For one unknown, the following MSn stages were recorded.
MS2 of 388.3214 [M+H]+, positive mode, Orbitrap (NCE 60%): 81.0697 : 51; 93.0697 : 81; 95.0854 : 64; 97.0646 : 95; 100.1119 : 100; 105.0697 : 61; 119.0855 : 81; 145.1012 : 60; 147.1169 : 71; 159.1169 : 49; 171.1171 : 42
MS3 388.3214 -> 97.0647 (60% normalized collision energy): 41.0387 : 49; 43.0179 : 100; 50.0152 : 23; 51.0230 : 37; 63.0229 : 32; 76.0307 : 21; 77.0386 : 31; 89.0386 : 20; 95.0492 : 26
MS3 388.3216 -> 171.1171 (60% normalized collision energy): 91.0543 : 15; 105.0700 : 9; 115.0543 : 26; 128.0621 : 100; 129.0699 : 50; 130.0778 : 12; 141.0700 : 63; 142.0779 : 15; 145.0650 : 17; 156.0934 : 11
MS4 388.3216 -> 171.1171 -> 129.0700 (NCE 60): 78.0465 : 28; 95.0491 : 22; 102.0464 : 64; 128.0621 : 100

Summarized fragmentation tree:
C25H42NO2+ -(C19H33NO)-> C6H9O+
C25H42NO2+ -(C12H27NO2)-> C13H15+ -(C3H6)-> C10H9+
1. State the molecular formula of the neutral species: C25H41NO2
2. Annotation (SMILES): CCN(CC)CCOC1CCC2(C)C(=CCC3C4CCC(=O)C4(C)CCC32)C1
